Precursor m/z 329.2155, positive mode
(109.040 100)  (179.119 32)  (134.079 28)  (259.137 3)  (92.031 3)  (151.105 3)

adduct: [M+H]+
formula: C16H26F2N4O
precursor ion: C16H27F2N4O+
fragments: 259.137 C11H17F2N4O+; 179.119 C10H15N2O+; 134.079 C6H10F2N+; 109.040 C5H5N2O+
groups: amide, tertiary amine, pyrrolidine, pyrazole
smiles: CCC(CC)n1nc(C(=O)NC2CCN(CC(F)F)C2)cc1C
name: N-[1-(2,2-difluoroethyl)pyrrolidin-3-yl]-5-methyl-1-(pentan-3-yl)-1H-pyrazole-3-carboxamide
instrument: Bruker timsTOF Pro 2
collision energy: 40 eV
